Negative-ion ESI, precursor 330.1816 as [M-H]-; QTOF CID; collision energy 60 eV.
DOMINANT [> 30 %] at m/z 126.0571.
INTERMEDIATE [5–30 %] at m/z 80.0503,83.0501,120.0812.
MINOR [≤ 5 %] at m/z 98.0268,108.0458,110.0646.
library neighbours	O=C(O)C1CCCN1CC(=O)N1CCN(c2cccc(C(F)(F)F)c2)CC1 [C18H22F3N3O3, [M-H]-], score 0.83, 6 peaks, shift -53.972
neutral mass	331.1896
candidate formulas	C13H26ClN7O (+0.4 ppm), C16H27F2N3S (-1.5 ppm), C18H25N3O3 (-2.2 ppm), C18H28ClF2N (+3.1 ppm), C19H23F2N3 (+8.7 ppm); 25 CHNOPSFCl formulas within 10 ppm
formula	C18H25N3O3
name	1-{2-[4-(3-methylphenyl)piperazin-1-yl]-2-oxoethyl}pyrrolidine-2-carboxylic acid
smiles	Cc1cccc(N2CCN(C(=O)CN3CCCC3C(=O)O)CC2)c1
